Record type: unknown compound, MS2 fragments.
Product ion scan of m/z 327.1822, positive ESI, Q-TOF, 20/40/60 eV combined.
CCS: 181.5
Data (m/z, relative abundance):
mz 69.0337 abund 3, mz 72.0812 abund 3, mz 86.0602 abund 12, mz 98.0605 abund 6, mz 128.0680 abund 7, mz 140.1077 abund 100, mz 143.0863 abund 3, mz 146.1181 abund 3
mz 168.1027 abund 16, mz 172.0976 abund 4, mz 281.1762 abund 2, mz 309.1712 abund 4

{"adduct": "[M+H]+", "neutral_mass": "326.1743", "precursor_ion": "C18H23N4O2+", "fragments": "309.1712 C18H21N4O+; 168.1027 C9H14NO2+; 140.1077 C8H14NO+; 98.0605 C5H8NO+; 86.0602 C4H8NO+", "neutral_losses": "H2O (water) to 309.1712", "diagnostic_ions": "72.0812 = valine immonium", "formula": "C18H22N4O2", "rdbe": "10", "groups": "amide; lactam; benzene ring; pyrazole", "smiles": "CC(C)C(C(=O)Nc1ccn(-c2ccccc2)n1)N1CCCC1=O"}
